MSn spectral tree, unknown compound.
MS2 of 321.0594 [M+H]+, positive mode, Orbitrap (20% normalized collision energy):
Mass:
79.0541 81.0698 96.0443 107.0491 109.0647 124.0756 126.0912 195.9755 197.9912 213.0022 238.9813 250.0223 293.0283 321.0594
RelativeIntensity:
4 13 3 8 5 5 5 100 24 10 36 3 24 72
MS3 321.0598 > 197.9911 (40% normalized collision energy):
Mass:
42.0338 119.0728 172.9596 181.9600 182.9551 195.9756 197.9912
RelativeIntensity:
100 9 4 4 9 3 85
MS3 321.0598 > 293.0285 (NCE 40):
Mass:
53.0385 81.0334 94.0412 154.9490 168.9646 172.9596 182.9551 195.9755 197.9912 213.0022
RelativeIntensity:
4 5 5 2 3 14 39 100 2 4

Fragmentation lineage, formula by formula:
C15H18BrN2O+ -(C7H9NO)-> C8H9BrN+
C15H18BrN2O+ -(C2H4)-> C13H14BrN2O+
1. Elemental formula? C15H17BrN2O
2. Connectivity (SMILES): CC(=NNC(=O)C1CC12CCC2)c1ccc(Br)cc1
